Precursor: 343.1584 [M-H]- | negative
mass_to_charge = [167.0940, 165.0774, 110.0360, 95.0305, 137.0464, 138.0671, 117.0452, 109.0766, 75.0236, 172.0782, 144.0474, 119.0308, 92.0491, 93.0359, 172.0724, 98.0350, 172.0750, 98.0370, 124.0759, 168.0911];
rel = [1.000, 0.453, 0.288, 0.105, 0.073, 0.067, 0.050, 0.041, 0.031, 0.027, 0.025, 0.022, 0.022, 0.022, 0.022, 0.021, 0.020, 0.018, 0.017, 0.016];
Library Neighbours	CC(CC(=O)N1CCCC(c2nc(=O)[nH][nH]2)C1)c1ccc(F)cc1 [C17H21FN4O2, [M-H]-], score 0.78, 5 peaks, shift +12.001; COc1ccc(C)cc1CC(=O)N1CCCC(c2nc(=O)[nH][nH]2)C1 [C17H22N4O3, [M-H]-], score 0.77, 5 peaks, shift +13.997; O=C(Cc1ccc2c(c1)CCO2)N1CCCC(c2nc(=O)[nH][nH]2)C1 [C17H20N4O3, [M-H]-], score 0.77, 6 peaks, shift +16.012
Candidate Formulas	C17H28O5S (-0.2 ppm), C18H21FN4O2 (+2.4 ppm), C10H20N10O4 (-3.6 ppm); 54 CHNOPSFCl formulas within 10 ppm
Formula	C18H21FN4O2
Smiles	O=C(N1CCCC(c2nc(=O)[nH][nH]2)C1)C1(Cc2ccccc2F)CC1
Name	5-(1-{1-[(2-fluorophenyl)methyl]cyclopropanecarbonyl}piperidin-3-yl)-2,3-dihydro-1H-1,2,4-triazol-3-one
Instrument	Bruker timsTOF Pro 2
Collision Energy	60 eV
Ccs	181.5
